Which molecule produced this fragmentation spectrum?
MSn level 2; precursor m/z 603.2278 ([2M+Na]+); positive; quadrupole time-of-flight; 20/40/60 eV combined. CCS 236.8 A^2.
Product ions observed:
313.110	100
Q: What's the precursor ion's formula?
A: C28H36N8NaO2S2+
Q: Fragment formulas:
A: 313.110 C14H18N4NaOS+
Q: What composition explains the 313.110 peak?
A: C14H18N4NaOS+
Q: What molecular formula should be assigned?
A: C14H18N4OS
Q: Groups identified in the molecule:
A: amide, thioether, benzene ring
Q: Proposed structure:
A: CC(Sc1nncn1C)C(=O)NCCc1ccccc1
